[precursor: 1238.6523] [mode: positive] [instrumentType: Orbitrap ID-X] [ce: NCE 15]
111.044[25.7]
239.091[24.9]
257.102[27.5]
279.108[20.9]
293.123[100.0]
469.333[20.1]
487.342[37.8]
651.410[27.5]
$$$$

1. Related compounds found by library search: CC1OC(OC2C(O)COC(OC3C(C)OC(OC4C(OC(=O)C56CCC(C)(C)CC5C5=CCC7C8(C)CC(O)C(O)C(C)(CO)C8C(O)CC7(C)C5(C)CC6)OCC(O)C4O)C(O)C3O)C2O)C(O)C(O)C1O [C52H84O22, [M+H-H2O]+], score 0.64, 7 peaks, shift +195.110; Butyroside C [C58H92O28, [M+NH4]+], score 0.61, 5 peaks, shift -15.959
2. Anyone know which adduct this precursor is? [M+NH4]+
3. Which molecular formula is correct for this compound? C59H96O26
4. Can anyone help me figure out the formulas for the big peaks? 651.410 C36H59O10+, 293.123 C12H21O8+, 279.108 C11H19O8+, 257.102 C12H17O6+, 239.091 C12H15O5+, 111.044 C6H7O2+
5. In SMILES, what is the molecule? CC1OC(OC2C(O)COC(OC3C(C)OC(OC4C(OC(=O)C56CCC(C)(C)CC5C5=CCC7C8(C)CC(O)C(OC9OC(C)C(O)C(O)C9O)C(C)(CO)C8CCC7(C)C5(C)CC6O)OC(C)C(O)C4O)C(O)C3O)C2O)C(O)C(O)C1O
6. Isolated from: Bellis perennis, Aster bellidiastrum
